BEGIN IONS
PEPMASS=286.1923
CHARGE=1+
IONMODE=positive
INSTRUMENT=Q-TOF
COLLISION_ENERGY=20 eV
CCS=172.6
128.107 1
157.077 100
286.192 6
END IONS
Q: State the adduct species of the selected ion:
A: [M+H]+
Q: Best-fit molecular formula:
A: C17H23N3O
Q: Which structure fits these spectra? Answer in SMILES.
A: CC(O)C1CCCCN1Cc1cnn(-c2ccccc2)c1
